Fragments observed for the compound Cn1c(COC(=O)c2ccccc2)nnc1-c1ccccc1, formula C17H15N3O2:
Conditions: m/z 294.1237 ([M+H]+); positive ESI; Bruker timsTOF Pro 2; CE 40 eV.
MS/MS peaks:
172.0873 100 C10H10N3+
118.0655 86
105.0338 25 C7H5O+
77.0390 13 C6H5+
294.1241 12 C17H16N3O2+
103.0544 6
